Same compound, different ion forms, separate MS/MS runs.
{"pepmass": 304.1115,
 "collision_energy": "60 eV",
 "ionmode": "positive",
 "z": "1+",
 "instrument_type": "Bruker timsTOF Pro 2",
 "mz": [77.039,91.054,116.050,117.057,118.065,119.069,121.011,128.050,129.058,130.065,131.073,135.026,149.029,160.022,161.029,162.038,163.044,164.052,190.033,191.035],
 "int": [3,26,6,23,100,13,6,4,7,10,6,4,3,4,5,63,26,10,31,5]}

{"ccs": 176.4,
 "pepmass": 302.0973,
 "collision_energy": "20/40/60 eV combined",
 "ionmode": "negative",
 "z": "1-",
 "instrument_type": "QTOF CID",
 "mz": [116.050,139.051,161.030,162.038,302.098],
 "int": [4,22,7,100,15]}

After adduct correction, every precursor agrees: 303.1042 from 304.1115 as [M+H]+; 303.1046 from 302.0973 as [M-H]-.
{"formula": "C15H17N3O2S", "fragments": "from the [M+H]+ precursor, 190.033 C10H8NOS+, 164.052 C9H10NS+, 162.038 C9H8NS+, 161.029 C9H7NS+, 160.022 C9H6NS+", "smiles": "Cc1ccnc2sc(C(=O)NCC3CCC(=O)N3)c(C)c12"}
